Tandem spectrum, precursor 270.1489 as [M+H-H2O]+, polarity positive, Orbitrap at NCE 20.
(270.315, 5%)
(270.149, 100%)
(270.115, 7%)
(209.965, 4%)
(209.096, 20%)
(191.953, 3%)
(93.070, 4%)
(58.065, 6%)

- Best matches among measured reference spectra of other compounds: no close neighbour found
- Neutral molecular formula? C17H21NO3
- Note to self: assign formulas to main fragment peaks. 209.096 C15H13O+, 93.070 C7H9+, 58.065 C3H8N+
- Which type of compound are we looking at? Galanthamine-type amaryllidaceae alkaloids
- Compound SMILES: COc1ccc2c3c1OC1CC(O)C=CC31CCN(C)C2
- What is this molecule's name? galanthamine
- Taxonomic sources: Narcissus confusus, Lycoris sanguinea and 54 more
